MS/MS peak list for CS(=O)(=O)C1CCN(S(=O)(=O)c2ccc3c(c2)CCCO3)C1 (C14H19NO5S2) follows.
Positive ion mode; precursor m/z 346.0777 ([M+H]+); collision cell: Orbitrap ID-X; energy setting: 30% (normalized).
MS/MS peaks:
0-5%: 68.0494 105.0697 148.0426 | 5-30%: 149.0595 151.0752 | 30-100%: 197.0264
